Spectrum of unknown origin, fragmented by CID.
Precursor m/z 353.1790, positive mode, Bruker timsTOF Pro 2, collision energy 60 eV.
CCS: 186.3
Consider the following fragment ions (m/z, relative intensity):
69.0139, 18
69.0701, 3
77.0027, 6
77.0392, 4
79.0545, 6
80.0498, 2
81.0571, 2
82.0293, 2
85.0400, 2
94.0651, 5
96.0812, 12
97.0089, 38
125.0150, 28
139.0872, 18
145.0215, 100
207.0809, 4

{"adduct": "[M+H]+", "formula": "C17H22F2N4O2", "groups": "amide, piperazine, pyrrolidine, pyrazole", "smiles": "CC1(CC(=O)N2CC3CCC(C2)N3C(=O)c2cc(C(F)F)[nH]n2)CC1"}
